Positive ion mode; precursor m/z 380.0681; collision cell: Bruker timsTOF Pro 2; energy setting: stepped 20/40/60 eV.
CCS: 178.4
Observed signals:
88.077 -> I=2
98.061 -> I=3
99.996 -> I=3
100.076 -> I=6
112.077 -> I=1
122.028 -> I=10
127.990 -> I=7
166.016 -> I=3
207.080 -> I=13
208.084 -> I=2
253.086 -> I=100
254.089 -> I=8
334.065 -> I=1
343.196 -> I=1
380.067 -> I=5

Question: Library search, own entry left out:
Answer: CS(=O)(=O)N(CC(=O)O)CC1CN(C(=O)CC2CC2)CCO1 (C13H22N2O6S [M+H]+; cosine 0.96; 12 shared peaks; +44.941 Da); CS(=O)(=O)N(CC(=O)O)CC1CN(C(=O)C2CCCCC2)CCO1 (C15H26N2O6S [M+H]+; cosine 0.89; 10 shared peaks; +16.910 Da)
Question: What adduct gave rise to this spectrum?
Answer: [M+H]+
Question: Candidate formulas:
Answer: C13H18ClN3O6S (+0.9 ppm), C22H15ClFNS (+2.8 ppm), C13H18ClF4NO3S (-6.3 ppm), C17H18ClN3OS2 (+7.5 ppm); 159 CHNOPSFCl formulas within 10 ppm
Question: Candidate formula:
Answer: C13H18ClN3O6S
Question: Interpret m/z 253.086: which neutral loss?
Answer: C5H2ClNO
Question: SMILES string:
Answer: CS(=O)(=O)N(CC(=O)O)CC1CN(C(=O)c2cc(Cl)c[nH]2)CCO1
